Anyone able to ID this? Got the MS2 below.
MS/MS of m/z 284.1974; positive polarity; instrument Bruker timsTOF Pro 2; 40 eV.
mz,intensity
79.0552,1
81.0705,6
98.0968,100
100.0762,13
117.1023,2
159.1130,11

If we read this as [M+H]+, the neutral should be 284.1974 - 1.0073 = 283.1901 Da.
Q: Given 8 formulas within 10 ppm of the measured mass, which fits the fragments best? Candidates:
C14H25N3O3 +1.9 ppm, 100%
C8H26N7O2P +5.5 ppm, 95%
C12H22FN7 -6.9 ppm, 92%
Most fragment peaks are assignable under C14H25N3O3, so it is kept (+1.9 ppm, RDBE 4).
Annotated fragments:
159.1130 C7H15N2O2+, loss of C7H11NO
100.0762 C5H10NO+, loss of C9H16N2O2; methylene-morpholinium
98.0968 C6H12N+, loss of C8H14N2O3
81.0705 C6H9+, loss of C8H17N3O3
Candidate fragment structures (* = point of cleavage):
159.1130 *N1CCOC(CNC(C)=O)C1
98.0968 *C1(N)CCCCC1
81.0705 *C1(*)CCCCC1
On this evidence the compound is N-{[4-(1-aminocyclohexanecarbonyl)morpholin-2-yl]methyl}acetamide (C14H25N3O3), SMILES CC(=O)NCC1CN(C(=O)C2(N)CCCCC2)CCO1.
